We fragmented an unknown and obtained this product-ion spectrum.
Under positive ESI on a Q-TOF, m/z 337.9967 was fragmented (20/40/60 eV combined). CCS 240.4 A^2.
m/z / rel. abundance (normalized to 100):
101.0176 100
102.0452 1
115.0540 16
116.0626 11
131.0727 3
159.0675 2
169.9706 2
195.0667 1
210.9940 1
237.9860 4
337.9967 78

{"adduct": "[M+H]+", "neutral_mass": "336.9884", "formula": "C13H12BrN3OS", "rdbe": "9", "smiles": "Cc1nnsc1C(=O)NC1(c2cccc(Br)c2)CC1"}
